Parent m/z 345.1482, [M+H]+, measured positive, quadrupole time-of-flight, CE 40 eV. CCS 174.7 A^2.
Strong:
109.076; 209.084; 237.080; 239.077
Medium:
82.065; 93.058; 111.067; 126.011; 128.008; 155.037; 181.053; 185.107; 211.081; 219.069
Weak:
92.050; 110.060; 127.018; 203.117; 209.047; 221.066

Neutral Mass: 344.1404
Formula: C18H21ClN4O
Fragments: 237.080 C12H14ClN2O+; 219.069 C12H12ClN2+; 209.084 C11H14ClN2+; 185.107 C12H13N2+; 126.011 C6H5ClN+; 109.076 C6H9N2+; 93.058 C6H7N+; 82.065 C5H8N+
Groups: amide; tertiary amine; pyridine; piperidine; aryl chloride
Smiles: Cc1ccnc(NC(=O)C2CCN(Cc3ccncc3Cl)CC2)c1
Name: 1-[(3-chloropyridin-4-yl)methyl]-N-(4-methylpyridin-2-yl)piperidine-4-carboxamide
